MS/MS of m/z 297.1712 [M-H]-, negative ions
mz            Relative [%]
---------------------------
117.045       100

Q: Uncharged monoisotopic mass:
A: 298.1794
Q: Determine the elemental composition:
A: C17H22N4O
Q: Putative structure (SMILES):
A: CN1C2CCCC1CC(NC(=O)c1n[nH]c3ccccc13)C2
Q: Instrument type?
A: Orbitrap ID-X
Q: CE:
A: NCE 60%
